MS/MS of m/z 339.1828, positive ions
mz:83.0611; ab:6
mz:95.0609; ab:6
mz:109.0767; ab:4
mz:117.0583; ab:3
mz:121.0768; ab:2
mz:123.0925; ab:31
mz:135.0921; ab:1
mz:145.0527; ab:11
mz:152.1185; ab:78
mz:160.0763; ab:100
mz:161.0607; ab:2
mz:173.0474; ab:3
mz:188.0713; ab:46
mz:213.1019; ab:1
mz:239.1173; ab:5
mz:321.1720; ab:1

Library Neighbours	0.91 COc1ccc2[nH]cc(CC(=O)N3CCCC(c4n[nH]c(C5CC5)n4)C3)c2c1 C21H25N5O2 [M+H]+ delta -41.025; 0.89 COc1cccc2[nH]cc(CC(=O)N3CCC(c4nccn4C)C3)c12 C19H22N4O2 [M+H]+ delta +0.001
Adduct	[M+H]+
Neutral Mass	338.1743
Candidate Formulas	C14H25F3N4S (+0.9 ppm), C16H31FO2S2 (+1.7 ppm), C19H22N4O2 (+3.7 ppm), C11H23F5N4O2 (+4.2 ppm), C9H20F2N10O2 (+4.9 ppm); 36 CHNOPSFCl formulas within 10 ppm
Formula	C19H22N4O2
Fragments	188.0713 C11H10NO2+, 160.0763 C10H10NO+, 152.1185 C8H14N3+, 123.0925 C7H11N2+, 95.0609 C5H7N2+
Smiles	COc1ccc2[nH]cc(CC(=O)N3CCC(c4nccn4C)C3)c2c1
Instrument	Bruker timsTOF Pro 2
Collision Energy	40 eV
Ccs	251.2
